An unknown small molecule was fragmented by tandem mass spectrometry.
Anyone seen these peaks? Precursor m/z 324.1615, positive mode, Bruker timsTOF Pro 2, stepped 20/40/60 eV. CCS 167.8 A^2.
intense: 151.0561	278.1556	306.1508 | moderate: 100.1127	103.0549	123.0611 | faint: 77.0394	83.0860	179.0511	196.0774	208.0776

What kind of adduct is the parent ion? [M+H]+
Molecular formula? C17H22FNO4
Enter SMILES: OC(=O)C(CC)(CC)CNC(=O)C1COc2cc(F)ccc2C1
